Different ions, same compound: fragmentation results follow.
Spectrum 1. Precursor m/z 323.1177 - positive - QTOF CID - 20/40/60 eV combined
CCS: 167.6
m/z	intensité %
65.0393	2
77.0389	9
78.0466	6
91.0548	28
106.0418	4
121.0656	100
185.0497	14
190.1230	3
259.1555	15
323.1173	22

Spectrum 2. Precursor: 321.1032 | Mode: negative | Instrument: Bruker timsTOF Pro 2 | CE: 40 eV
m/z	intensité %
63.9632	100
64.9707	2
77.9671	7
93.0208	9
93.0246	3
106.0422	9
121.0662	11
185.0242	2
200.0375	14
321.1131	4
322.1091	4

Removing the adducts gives 322.1104 from 323.1177 as [M+H]+, 322.1105 from 321.1032 as [M-H]-.
{"formula": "C14H18N4O3S", "fragments": "from the [M+H]+ precursor, 185.0497 C6H9N4OS+, 121.0656 C8H9O+, 91.0548 C7H7+, 78.0466 C6H6+, 77.0389 C6H5+", "smiles": "c1(CS(=O)(=O)NC2CCCn3ncnc32)cccc(OC)c1"}
